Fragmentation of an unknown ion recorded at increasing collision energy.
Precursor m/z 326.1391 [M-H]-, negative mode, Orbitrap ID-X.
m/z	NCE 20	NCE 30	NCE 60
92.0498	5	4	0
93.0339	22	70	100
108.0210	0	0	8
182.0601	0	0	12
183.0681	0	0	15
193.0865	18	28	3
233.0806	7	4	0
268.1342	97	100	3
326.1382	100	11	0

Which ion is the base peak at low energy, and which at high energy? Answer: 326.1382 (C19H20NO4-) and 93.0339 (C6H5O-), respectively.
- For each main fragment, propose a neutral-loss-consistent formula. 268.1342 C17H18NO2-; 93.0339 C6H5O-
- Elemental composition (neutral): C19H21NO4
- Write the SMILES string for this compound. O=C(COc1ccccc1)Nc1cccc(OCC2CCCO2)c1
